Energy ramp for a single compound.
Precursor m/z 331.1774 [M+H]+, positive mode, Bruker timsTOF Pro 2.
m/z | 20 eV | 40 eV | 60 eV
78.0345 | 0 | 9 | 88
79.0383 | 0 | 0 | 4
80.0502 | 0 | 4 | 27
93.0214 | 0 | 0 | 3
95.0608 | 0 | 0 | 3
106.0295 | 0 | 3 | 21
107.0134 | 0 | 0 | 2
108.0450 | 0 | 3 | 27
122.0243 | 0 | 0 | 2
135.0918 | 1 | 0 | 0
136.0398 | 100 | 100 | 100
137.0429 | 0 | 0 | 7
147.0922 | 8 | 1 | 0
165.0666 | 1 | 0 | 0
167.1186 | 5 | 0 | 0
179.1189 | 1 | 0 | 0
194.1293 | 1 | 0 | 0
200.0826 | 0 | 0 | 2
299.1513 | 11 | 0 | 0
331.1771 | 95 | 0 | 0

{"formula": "C17H22N4O3", "smiles": "COCC1CN(C(=O)c2cccnc2OC)CC1c1cnn(C)c1"}
